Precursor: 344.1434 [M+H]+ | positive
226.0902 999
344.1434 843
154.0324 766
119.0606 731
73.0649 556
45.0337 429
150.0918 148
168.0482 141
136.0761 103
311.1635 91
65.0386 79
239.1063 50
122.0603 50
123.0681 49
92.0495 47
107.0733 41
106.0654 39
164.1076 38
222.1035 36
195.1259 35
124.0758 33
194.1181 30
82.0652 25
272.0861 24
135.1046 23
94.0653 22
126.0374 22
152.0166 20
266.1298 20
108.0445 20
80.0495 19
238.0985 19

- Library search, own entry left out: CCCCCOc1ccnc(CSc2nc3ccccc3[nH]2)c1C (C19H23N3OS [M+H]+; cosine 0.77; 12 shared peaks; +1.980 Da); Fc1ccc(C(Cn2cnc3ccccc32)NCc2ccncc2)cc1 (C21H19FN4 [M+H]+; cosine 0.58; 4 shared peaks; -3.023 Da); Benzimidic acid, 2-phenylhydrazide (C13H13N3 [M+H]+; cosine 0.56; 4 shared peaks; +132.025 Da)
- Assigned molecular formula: C18H21N3O2S
- Which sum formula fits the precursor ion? C18H22N3O2S+
- Double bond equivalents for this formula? 10
- Compound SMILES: c1(SCc2nccc(OCCCOC)c2C)nc2ccccc2[nH]1
- Instrument: Orbitrap ID-X, MSn scans merged into one pseudo-MS2
- Collision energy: stepped or merged NCE 20/30/40/45/60
